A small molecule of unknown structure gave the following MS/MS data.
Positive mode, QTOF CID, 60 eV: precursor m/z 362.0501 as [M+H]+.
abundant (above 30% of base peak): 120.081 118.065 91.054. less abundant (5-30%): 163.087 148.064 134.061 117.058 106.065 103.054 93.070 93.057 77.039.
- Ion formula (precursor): C16H17BrN3O2+
- MS2 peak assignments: 120.081 C8H10N+; 118.065 C8H8N+; 117.058 C8H7N+; 91.054 C7H7+; 77.039 C6H5+
- Fragment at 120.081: C8H10N+
- Which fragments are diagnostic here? 77.039 = phenyl
- Give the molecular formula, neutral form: C16H16BrN3O2
- Can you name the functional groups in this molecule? amide; aniline nitrogen; benzene ring; aryl bromide
- Structural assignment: Cc1c(NCC(=O)Nc2ccc(Br)cc2)cccc1C(N)=O
